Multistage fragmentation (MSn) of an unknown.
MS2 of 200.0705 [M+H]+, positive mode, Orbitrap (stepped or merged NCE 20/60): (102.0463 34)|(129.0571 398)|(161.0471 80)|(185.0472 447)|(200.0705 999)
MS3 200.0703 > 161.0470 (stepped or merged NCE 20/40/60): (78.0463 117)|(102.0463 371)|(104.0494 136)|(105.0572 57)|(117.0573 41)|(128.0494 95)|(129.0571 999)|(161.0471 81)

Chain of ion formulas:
C12H10NO2+ -(C3H3)-> C9H7NO2+
- What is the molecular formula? C12H9NO2
- Class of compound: Quinolines and derivatives / Furanoquinolines
- Structure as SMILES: COc1c2ccccc2nc2occc12
- Compound: Dictamnine
- Source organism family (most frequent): Rutaceae
